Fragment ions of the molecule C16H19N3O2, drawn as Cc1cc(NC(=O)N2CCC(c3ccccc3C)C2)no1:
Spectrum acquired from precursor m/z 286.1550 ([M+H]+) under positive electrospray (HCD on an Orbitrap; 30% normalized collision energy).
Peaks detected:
strong (>30%): 119.0488 125.0342 [C5H5N2O2+] 145.1008 [C11H13+]
medium (5-30%): 99.0550 [C4H7N2O+] 105.0695 [C8H9+] 142.0608 [C5H8N3O2+] 154.0608 [C6H8N3O2+] 162.1275 [C11H16N+] 188.1068 [C12H14NO+] 244.1443 [C14H18N3O+] 286.1552 [C16H20N3O2+]
weak (<5%): 117.0696 [C9H9+]
